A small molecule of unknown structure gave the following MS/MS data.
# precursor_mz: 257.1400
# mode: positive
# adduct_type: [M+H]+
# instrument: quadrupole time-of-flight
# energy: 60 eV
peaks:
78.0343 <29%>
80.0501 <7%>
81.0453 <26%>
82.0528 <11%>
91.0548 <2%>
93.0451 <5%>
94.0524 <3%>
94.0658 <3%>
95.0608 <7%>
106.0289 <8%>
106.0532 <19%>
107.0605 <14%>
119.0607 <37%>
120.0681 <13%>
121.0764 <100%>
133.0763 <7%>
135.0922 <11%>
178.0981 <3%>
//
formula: C14H16N4O
smiles: O=C(NCC1CCn2ccnc2C1)c1ccncc1
